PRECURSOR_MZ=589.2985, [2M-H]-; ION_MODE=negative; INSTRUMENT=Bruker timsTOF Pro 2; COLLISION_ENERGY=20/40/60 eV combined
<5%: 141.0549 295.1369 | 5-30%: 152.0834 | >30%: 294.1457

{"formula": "C14H21N3O4", "precursor_ion": "C28H41N6O8-", "name": "2-[4-(3-ethyl-1-methyl-1H-pyrazole-5-amido)oxan-4-yl]acetic acid", "smiles": "C(=O)(O)CC1(NC(=O)c2cc(CC)nn2C)CCOCC1"}
